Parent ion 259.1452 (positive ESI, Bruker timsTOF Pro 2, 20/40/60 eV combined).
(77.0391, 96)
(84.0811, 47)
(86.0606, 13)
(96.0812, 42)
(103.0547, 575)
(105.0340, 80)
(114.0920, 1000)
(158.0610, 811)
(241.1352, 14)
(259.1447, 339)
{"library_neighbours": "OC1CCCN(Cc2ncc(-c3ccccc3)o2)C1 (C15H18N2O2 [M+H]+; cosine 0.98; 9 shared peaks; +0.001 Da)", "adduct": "[M+H-H2O]+", "neutral_mass": "276.1474", "candidate_formulas": "C14H25ClO3 (-2.7 ppm), C15H20N2O3 (+4.0 ppm), C13H22F2N2S (+4.8 ppm), C9H21N6O2P (+7.7 ppm), C10H18F2N6O (-9.2 ppm); 14 CHNOPSFCl formulas within 10 ppm", "formula": "C15H20N2O3", "precursor_ion": "C15H19N2O2+", "diagnostic_ions": "77.0391 = phenyl", "rdbe": "7", "smiles": "Cc1ccccc1OC(C)CNC(=O)C1CCC(=O)N1"}
